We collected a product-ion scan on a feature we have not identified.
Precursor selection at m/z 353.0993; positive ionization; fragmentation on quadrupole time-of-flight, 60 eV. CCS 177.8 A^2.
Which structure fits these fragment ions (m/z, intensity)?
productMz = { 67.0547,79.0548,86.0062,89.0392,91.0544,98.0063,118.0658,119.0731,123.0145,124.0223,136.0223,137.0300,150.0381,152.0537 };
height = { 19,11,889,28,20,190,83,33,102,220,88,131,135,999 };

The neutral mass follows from [M+H]+ as 353.0993 - 1.0073 = 352.0920 Da.
Accurate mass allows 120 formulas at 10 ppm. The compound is C16H20N2O3S2 (+1.4 ppm, 8 rings plus double bonds).
Going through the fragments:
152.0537 C8H10NS+, loss of C8H11NO3S
150.0381 C8H8NS+, loss of C8H13NO3S
137.0300 C7H7NS+, loss of C9H14NO3S
136.0223 C7H6NS+, loss of C9H15NO3S
124.0223 C6H6NS+, loss of C10H15NO3S
123.0145 C6H5NS+, loss of C10H16NO3S
98.0063 C4H4NS+, loss of C12H17NO3S
86.0062 C3H4NS+, loss of C13H17NO3S
Rough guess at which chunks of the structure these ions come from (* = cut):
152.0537 *C1(c2nccs2)CCCC1
150.0381 *C1(c2nccs2)CCCC1
86.0062 *c1nccs1
Output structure n1ccsc1C1(NS(=O)(=O)c2cccc(COC)c2)CCCC1, formula C16H20N2O3S2.
